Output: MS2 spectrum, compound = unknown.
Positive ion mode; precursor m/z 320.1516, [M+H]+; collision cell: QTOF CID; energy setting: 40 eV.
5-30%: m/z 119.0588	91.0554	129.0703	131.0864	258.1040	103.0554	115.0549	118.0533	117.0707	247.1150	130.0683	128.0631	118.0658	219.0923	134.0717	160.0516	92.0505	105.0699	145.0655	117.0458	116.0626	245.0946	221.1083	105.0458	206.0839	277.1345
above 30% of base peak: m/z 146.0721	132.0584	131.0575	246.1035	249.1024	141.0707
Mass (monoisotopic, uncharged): 319.1433
What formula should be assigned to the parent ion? C18H18N5O+
Which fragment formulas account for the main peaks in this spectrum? 141.0707 C11H9+; 129.0703 C10H9+; 91.0554 C7H7+
Looking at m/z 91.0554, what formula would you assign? C7H7+
Neutral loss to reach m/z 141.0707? C7H9N5O
Motif-indicating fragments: 91.0554 = benzyl/tropylium
What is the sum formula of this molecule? C18H17N5O
Calculate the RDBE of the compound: 13
Functional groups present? benzene ring, pyrrolidine
Tentative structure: c1ccc(-n2nnnc2N2CCC3(C2)OCc2ccccc23)cc1
What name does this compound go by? 1'-(1-phenyl-1H-1,2,3,4-tetrazol-5-yl)-3H-spiro[2-benzofuran-1,3'-pyrrolidine]
